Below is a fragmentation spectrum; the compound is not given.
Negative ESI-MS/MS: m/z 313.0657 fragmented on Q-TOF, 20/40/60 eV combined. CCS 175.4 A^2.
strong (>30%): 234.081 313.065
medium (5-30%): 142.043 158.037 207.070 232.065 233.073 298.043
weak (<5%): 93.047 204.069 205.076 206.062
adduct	[M-H]-
neutral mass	314.0725
precursor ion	C16H13N2O3S-
fragments	298.043 C15H10N2O3S-; 142.043 C10H6O-; 93.047 C5H5N2-
formula	C16H14N2O3S
smiles	COc1ccc2cc(S(=O)(=O)Nc3ccncc3)ccc2c1
name	6-methoxy-N-(pyridin-4-yl)naphthalene-2-sulfonamide
